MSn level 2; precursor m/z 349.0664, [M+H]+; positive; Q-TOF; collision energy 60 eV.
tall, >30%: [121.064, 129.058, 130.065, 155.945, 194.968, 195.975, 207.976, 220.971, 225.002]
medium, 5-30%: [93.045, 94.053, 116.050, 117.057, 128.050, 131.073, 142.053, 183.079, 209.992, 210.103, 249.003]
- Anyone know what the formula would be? C15H17BrN4O
- Tentative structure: COCc1cc(N2CCCC2c2cncc(Br)c2)ncn1
- Name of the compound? 4-[2-(5-bromopyridin-3-yl)pyrrolidin-1-yl]-6-(methoxymethyl)pyrimidine
